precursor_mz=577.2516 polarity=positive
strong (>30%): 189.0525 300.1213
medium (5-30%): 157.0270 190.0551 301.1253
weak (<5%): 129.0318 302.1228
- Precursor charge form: [2M+Na]+
- Exact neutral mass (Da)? 277.1314
- Composition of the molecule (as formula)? C15H19NO4
- Give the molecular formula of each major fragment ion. 300.1213 C15H19NNaO4+, 189.0525 C9H10NaO3+, 157.0270 C8H6NaO2+
- Substructures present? carboxylic acid; amide; methoxy; benzene ring; piperidine
- Best-matching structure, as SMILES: COC(C(=O)N1CCCCC1C(=O)O)c1ccccc1
- Which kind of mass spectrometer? Bruker timsTOF Pro 2
- Which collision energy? 20/40/60 eV combined
- CCS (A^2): 237.1
